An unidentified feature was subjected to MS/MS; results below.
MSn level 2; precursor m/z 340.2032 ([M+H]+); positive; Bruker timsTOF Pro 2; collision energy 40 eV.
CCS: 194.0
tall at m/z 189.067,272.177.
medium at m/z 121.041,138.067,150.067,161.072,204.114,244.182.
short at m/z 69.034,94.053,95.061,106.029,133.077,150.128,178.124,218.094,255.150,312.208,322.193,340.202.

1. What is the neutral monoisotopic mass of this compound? 339.1947
2. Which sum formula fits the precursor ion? C20H26N3O2+
3. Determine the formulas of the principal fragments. 272.177 C16H22N3O+, 244.182 C15H22N3+, 189.067 C10H9N2O2+, 161.072 C9H9N2O+, 121.041 C6H5N2O+
4. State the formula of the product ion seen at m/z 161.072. C9H9N2O+
5. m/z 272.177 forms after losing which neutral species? C4H4O
6. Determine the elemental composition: C20H25N3O2
7. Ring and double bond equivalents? 10
8. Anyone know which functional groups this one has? amide, pyridine, pyrrolidine
9. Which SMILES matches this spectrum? N1(C(=O)c2ccnc(NC(=O)C3CC3)c2)CC(C2CC2)CC1C1CC1
